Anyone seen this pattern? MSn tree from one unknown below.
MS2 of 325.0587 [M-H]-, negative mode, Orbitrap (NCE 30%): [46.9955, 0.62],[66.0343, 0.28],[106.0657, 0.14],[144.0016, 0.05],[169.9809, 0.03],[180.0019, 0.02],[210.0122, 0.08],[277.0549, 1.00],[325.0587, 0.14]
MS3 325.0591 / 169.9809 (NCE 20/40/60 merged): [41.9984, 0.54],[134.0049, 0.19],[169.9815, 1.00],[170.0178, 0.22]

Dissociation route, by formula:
C15H15ClFN2OS-, minus C8H13NS gives C7H2ClFNO-
Formula: C15H16ClFN2OS
Smiles: CSCCC(C(=O)Nc1ccc(F)c(Cl)c1)n1cccc1
